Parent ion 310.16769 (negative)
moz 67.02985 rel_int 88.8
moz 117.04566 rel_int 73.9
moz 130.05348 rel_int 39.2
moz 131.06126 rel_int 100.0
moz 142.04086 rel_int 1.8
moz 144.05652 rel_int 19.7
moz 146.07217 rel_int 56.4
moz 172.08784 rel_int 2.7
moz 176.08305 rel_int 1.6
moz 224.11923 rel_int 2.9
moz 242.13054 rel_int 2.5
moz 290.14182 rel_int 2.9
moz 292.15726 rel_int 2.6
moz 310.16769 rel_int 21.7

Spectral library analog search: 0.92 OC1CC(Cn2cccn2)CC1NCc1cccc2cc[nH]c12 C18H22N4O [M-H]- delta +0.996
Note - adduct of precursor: [M-H]-
Which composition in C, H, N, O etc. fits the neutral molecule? C17H21N5O
Note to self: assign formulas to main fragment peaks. 146.07217 C8H8N3-, 144.05652 C8H6N3-, 131.06126 C8H7N2-, 130.05348 C8H6N2-, 117.04566 C7H5N2-, 67.02985 C3H3N2-
Structure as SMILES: OC1CC(Cn2cccn2)CC1NCc1cccc2cn[nH]c12
MS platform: Orbitrap ID-X
Energy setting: 45% (normalized)
